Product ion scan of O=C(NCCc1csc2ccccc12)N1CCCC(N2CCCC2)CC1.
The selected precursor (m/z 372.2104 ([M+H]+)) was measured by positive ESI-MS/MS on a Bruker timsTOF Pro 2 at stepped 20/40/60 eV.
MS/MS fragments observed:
DOMINANT [30-100%]: 98.0970 [C6H12N+] 372.2123 [C21H30N3OS+] | INTERMEDIATE [5-30%]: 124.0762 [C7H10NO+] 301.1377 [C17H21N2OS+] | MINOR [0-5%]: 81.0706 [C6H9+] 96.0814 [C6H10N+] 98.0609 [C5H8NO+] 126.0919 [C7H12NO+] 161.0425 [C10H9S+] 167.1184 [C9H15N2O+] 195.1496 [C11H19N2O+]
CCS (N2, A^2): 179.0
